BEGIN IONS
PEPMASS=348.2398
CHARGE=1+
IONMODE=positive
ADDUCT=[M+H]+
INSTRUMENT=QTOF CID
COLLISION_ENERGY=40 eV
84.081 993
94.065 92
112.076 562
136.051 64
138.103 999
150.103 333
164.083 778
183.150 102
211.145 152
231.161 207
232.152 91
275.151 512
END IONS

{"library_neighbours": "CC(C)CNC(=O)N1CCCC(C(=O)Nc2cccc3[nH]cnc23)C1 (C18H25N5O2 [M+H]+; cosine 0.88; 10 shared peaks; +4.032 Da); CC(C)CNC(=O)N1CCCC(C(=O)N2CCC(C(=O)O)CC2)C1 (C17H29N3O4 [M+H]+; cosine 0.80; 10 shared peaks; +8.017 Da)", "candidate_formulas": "C18H29N5O2 (+1.1 ppm), C18H37NOS2 (+2.5 ppm), C16H28F3N5 (+8.2 ppm); 13 CHNOPSFCl formulas within 10 ppm", "formula": "C18H29N5O2", "precursor_ion": "C18H30N5O2+", "fragments": "275.151 C14H19N4O2+, 164.083 C8H10N3O+, 138.103 C7H12N3+, 112.076 C6H10NO+, 84.081 C5H10N+", "diagnostic_ions": "84.081 = tetrahydropyridinium (piperidine type)", "rdbe": "7", "groups": "amide; urea; piperidine; pyrazole", "smiles": "Cc1c(C2CC2)n[nH]c1NC(=O)C1CCCN(C(=O)NCC(C)C)C1", "name": "N3-(3-cyclopropyl-4-methyl-1H-pyrazol-5-yl)-N1-(2-methylpropyl)piperidine-1,3-dicarboxamide"}
